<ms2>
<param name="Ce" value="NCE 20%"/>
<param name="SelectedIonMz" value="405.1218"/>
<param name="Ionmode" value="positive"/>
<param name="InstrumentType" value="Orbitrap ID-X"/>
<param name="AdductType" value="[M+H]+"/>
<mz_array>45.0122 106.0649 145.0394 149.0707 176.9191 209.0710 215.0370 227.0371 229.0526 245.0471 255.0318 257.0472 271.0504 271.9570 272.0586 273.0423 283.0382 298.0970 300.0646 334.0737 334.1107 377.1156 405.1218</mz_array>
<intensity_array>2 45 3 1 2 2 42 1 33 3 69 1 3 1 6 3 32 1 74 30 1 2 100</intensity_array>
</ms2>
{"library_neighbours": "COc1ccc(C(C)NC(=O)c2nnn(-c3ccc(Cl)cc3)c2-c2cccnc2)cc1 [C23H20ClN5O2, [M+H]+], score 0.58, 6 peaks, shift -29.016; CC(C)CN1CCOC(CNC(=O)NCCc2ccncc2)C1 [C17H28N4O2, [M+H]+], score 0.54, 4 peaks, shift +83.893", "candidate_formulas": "C13H20F4N4O4S (+1.0 ppm), C21H17ClN6O (-1.8 ppm), C18H23ClF2N2O2S (+2.1 ppm), C18H20N4O5S (-2.3 ppm), C14H22F2O11 (+3.7 ppm); 93 CHNOPSFCl formulas within 5 ppm", "formula": "C21H17ClN6O", "fragments": "300.0646 C14H11ClN5O+; 283.0382 C14H8ClN4O+; 106.0649 C7H8N+", "groups": "amide; benzene ring; pyridine; aryl chloride", "smiles": "CC(NC(=O)c1nnn(-c2ccccc2Cl)c1-c1ccccn1)c1cccnc1"}
